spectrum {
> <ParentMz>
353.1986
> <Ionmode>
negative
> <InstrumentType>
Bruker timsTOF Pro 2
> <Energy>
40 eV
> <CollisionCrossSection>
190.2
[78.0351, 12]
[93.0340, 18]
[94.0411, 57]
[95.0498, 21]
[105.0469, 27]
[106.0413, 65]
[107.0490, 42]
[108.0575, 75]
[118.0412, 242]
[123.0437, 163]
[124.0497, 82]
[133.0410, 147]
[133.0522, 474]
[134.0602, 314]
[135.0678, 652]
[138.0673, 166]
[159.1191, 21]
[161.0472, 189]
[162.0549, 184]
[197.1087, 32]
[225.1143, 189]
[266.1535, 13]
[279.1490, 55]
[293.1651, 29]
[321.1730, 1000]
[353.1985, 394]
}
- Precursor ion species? [M-H]-
- Assigned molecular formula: C20H26N4O2
- Present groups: amide; methoxy; benzene ring; pyrrolidine
- Structural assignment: COC1CN(C(=O)C2(c3cccc(C)c3)CCCC2)CC1c1c[nH]nn1
